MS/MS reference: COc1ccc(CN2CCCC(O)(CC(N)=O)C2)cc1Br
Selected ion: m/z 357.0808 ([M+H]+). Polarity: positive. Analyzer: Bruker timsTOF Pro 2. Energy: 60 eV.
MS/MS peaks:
198.976 [1.00] C8H8BrO+
77.040 [0.42] C6H5+
105.034 [0.36] C7H5O+
91.055 [0.04] C7H7+
90.047 [0.03] C7H6+
Ion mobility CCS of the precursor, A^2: 176.2
